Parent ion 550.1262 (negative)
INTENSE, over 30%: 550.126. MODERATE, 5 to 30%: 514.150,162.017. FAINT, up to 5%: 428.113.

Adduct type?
[M+Cl]-
Mass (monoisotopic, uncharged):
515.1587
Assigned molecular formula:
C27H25ClF3N3O2
Fragment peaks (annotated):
514.150 C27H24ClF3N3O2-, 162.017 C6H3F3NO-
What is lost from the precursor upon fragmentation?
ClH (hydrogen chloride) to 514.150
Can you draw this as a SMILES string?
C(Cc1ccc(Cl)cc1)(c1cccc(C#N)c1)C(C)NC(=O)C(C)(C)Oc1ccc(C(F)(F)F)cn1
MS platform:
Orbitrap ID-X
Which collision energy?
NCE 15%
